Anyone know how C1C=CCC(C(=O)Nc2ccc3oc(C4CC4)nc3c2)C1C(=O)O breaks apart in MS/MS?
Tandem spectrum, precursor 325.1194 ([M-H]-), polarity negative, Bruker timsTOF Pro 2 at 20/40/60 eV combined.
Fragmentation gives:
**mid (5 to 30%)** 107.051 [C7H7O-]; 120.046 [C7H6NO-]; 145.041 [C8H5N2O-]
**high (over 30%)** 151.040 [C8H7O3-]; 173.073 [C10H9N2O-]; 281.130 [C17H17N2O2-]; 307.109 [C18H15N2O3-]; 325.120 [C18H17N2O4-]
